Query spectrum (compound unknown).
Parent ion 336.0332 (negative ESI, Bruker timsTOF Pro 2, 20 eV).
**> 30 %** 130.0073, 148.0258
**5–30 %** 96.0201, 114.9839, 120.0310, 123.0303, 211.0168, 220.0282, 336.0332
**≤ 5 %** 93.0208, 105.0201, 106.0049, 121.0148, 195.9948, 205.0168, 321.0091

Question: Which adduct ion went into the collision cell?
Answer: [M-H]-
Question: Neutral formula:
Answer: C13H12ClN5O2S
Question: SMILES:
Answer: CS(=O)c1nncn1Cc1nc(Cc2cccc(Cl)c2)no1
